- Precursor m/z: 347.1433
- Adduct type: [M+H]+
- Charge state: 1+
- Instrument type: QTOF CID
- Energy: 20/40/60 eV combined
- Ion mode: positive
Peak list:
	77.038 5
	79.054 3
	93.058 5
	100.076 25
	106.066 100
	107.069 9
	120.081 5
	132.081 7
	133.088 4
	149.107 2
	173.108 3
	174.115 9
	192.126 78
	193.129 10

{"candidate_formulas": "C8H18ClF3N10 (+1.1 ppm), C18H22N2O3S (+2.6 ppm), C13H29Cl2N2O2P (+4.8 ppm), C15H20F2N2O5 (+5.8 ppm); 79 CHNOPSFCl formulas within 10 ppm", "formula": "C18H22N2O3S", "smiles": "CC(=O)NCCCN(c1ccccc1)S(=O)(=O)c1cccc(C)c1"}
